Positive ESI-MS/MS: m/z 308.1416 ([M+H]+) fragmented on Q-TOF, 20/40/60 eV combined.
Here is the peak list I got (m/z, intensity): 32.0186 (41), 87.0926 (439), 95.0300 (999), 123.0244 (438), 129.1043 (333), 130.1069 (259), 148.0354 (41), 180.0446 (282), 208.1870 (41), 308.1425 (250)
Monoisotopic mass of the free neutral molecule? 307.1332. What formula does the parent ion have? C15H19FN3O3+. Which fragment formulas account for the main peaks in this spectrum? 123.0244 C7H4FO+, 95.0300 C6H4F+, 87.0926 C4H11N2+. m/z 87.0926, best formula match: C4H11N2+. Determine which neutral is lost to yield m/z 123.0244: C8H15N3O2. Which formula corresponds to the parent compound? C15H18FN3O3. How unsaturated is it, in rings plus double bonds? 8. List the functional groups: amide; lactam; benzene ring; aryl fluoride. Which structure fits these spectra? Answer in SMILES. CN1CCN(C(=O)CNC(=O)c2ccc(F)cc2)CCC1=O.
